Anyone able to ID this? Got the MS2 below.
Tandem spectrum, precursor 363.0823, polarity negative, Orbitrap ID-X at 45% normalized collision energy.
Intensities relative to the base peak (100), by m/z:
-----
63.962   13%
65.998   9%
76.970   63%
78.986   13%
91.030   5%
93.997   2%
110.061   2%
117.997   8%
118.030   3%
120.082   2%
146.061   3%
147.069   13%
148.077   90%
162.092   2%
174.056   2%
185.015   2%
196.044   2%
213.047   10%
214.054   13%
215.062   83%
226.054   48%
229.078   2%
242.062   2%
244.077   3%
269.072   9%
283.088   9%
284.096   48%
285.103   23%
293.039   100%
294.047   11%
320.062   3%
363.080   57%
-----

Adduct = [M-H]-
Neutral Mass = 364.0893
Precursor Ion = C17H16FN2O4S-
Fragments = 293.039 C16H9N2O2S-, 285.103 C16H14FN2O2-, 226.054 C10H12NO3S-, 215.062 C12H8FN2O-, 148.077 C9H10NO-, 147.069 C9H9NO-, 78.986 CH3O2S-, 76.970 CHO2S-
Formula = C17H17FN2O4S
Rdbe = 10
Class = Organoheterocyclic compounds > Benzoxazines > Benzoxazinones
Groups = lactam, aniline nitrogen, sulfonamide, benzene ring, aryl fluoride
Smiles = c12cc(NS(C)(=O)=O)ccc1N(c1ccc(F)cc1)C(=O)C(C)(C)O2
